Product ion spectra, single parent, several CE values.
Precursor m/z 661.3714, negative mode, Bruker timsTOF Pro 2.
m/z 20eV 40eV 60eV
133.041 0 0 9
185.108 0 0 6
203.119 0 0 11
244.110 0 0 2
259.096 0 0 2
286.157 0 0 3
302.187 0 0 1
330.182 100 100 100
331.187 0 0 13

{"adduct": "[2M-H]-", "fragments": "330.182 C18H24N3O3-; 203.119 C12H15N2O-", "formula": "C18H25N3O3", "smiles": "CC(C)(C)Cn1c(=O)[nH]c2cccc(C(=O)NCC3CC(O)C3)c21"}
